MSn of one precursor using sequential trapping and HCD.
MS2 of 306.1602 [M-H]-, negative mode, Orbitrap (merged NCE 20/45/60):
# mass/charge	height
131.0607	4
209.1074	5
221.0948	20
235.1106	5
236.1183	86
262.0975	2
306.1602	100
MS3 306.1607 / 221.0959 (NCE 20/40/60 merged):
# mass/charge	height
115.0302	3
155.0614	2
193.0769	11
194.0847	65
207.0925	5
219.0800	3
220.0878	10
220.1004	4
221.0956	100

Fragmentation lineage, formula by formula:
C19H20N3O-, minus C5H9O gives C14H11N3-
Q: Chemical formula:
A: C19H21N3O
Q: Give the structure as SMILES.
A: CCCC(=O)Nc1cc(-c2nc3ccc(C)cc3[nH]2)ccc1C
Q: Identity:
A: N-[2-METHYL-5-(6-METHYL-1H-1,3-BENZODIAZOL-2-YL)PHENYL]BUTANAMIDE
